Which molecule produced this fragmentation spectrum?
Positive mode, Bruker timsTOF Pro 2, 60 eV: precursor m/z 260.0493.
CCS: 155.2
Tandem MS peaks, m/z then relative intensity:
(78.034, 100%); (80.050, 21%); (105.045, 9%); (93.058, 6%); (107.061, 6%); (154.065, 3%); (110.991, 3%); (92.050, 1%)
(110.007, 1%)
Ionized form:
[M+H]+
Which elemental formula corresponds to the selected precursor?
C12H10N3O2S+
Annotate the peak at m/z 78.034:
C5H4N+
What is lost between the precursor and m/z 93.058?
C6H3N2O2S
Molecular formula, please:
C12H9N3O2S
Rings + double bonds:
10
Annotated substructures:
pyridine; thiophene
Connectivity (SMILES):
O=c1oc(-c2cccs2)nn1Cc1ccccn1
